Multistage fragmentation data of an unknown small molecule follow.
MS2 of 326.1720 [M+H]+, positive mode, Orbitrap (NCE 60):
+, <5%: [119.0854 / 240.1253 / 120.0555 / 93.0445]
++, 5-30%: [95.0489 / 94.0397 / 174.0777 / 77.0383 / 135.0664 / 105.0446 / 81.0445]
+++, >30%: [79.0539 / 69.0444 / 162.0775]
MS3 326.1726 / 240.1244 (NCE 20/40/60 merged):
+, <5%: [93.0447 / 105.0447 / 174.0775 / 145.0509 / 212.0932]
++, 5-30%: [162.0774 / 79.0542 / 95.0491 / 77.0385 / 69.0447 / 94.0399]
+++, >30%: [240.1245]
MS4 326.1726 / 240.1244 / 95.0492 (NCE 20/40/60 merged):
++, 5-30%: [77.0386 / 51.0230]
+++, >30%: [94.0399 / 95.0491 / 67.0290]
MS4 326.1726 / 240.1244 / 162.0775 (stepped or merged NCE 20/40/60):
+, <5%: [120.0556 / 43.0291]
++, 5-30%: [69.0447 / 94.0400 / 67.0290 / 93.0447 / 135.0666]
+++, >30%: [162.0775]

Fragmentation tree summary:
C16H20N7O+, minus C3H6N2O gives C13H14N5+, minus C6H6 gives C7H8N5+
{"formula": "C16H19N7O", "smiles": "OC1CC(Cn2cccn2)CC1Nc1nccc(-n2ccnc2)n1"}
